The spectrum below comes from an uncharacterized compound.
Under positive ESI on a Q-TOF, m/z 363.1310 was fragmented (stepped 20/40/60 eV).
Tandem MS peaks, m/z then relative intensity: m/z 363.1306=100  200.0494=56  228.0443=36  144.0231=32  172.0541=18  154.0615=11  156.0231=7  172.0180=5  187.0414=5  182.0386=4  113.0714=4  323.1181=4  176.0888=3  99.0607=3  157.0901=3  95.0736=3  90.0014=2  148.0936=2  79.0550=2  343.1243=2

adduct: [M+H]+
neutral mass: 362.1224
precursor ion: C14H21F2N4O3S+
fragments: 228.0443 C8H10N3O3S+; 200.0494 C7H10N3O2S+; 172.0541 C6H10N3OS+; 156.0231 C5H6N3OS+; 144.0231 C4H6N3OS+
formula: C14H20F2N4O3S
rdbe: 6
groups: amide; aniline nitrogen; morpholine
smiles: O=C(COc1nsnc1N1CCOCC1)NCC1CCCC1(F)F
name: N-[(2,2-difluorocyclopentyl)methyl]-2-{[4-(morpholin-4-yl)-1,2,5-thiadiazol-3-yl]oxy}acetamide
